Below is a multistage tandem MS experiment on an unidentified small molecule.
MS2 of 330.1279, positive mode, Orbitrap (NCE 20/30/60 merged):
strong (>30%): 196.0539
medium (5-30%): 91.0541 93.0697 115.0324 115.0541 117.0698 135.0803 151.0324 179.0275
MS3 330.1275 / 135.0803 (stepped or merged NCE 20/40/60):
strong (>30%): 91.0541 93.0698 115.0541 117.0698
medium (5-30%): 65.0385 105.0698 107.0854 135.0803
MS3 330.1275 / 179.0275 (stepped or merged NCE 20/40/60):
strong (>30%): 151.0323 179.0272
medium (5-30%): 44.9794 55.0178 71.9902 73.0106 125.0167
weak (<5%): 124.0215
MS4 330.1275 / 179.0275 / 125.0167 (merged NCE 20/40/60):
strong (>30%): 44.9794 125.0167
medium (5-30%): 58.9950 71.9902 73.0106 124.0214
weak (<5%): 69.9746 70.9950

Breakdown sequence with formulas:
C17H20N3O2S+, minus C8H9N3OS gives C9H11O+
C17H20N3O2S+, minus C9H13NO gives C8H7N2OS+, minus C3H2O gives C5H5N2S+
{"adduct": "[M+H]+", "formula": "C17H19N3O2S", "smiles": "Cc1cn2c(=O)cc(CNC(CO)c3ccccc3C)nc2s1"}
